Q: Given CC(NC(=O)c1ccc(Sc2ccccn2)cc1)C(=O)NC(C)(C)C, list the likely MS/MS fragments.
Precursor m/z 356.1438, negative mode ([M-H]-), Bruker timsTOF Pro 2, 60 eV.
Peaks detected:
108.0042 : 19, 109.0118 : 6, 110.0074 : 100, 134.0062 : 3, 137.0074 : 2, 160.0242 : 5, 162.0021 : 3, 178.0341 : 7
